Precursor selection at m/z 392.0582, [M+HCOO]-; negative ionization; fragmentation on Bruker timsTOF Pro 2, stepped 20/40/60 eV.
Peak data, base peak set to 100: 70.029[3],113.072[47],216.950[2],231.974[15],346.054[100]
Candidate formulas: C14H16Cl2FN3O2 (-1.0 ppm), C14H14N5O2PS (-1.7 ppm), C8H13F3N5O5P (-1.9 ppm), C11H13F4NO7 (-8.1 ppm), C15H8F3N5O2 (-8.7 ppm); 102 CHNOPSFCl formulas within 10 ppm. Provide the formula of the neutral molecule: C14H16Cl2FN3O2. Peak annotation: 346.054 C14H15Cl2FN3O2-, 231.974 C9H5Cl2FNO-, 113.072 C5H9N2O-. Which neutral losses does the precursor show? CH2O2 (formic acid from the adduct) to 346.054. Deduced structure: CC(NC(=O)N1CCC(C(N)=O)C1)c1cc(F)c(Cl)cc1Cl.
